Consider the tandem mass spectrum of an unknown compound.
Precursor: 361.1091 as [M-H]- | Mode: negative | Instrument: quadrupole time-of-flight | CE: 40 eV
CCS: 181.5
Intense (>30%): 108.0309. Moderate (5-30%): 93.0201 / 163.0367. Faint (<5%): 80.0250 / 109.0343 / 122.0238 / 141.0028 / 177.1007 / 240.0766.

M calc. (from [M-H]-): 361.1091 + 1.0073 = 362.1164 Da
Tolerance 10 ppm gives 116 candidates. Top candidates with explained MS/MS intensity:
C13H12F2N10O 0.0 ppm, 100%
C15H18N6O3S +0.7 ppm, 100%
C13H20FN4O5P +2.3 ppm, 100%
C12H19FN6O4S -2.4 ppm, 100%
C10H13F3N10O2 -3.1 ppm, 100%
Tied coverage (C15H18N6O3S / C13H12F2N10O). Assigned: C15H18N6O3S | +0.7 ppm | RDBE 10
Assign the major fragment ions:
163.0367 C5H3N6O-, loss of C10H14O2S
108.0309 C3H2N5-, loss of C12H15NO3S
Give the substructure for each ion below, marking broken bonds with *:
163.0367 *NC(*)c1nc(-c2nnc[nH]2)no1
The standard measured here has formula C15H18N6O3S and structure c1ccc(S(=O)(=O)NC(c2nc(-c3nnc[nH]3)no2)C(C)(C)C)cc1.
